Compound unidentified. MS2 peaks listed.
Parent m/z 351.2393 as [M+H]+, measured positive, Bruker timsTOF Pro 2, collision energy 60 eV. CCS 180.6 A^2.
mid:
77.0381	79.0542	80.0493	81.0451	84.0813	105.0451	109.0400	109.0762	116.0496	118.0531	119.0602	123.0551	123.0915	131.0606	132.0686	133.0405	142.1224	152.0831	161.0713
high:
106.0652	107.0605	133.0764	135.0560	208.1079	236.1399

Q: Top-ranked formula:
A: C18H30N4O3
Q: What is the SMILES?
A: CC1CN(CCN(C)C(=O)c2c[nH]nc2C2CCOCC2)CC(C)O1
